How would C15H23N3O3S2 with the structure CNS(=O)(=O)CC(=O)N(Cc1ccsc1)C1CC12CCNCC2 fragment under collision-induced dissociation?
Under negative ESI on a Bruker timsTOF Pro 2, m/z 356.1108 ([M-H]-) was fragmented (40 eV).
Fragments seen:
64.9691 (91), 86.0251 (342), 93.9971 (999), 122.0055 (131), 123.0141 (675), 124.0233 (83), 132.0450 (68), 133.9911 (200), 137.0293 (68), 221.1113 (900), 229.1376 (68)
Collision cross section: 182.8
